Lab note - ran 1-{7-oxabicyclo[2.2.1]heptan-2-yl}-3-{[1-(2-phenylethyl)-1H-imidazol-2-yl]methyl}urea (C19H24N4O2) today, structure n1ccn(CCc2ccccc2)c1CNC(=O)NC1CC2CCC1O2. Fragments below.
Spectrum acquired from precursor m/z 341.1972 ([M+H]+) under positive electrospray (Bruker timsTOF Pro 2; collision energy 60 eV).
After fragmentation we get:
# over 30%
105.0701 [C8H9+], 169.0766 [C11H9N2+], 185.1079 [C12H13N2+]
# 5 to 30%
77.0383 [C6H5+], 79.0540 [C6H7+], 81.0444 [C4H5N2+], 103.0544 [C8H7+], 170.0833 [C11H10N2+]
Collision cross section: 180.5
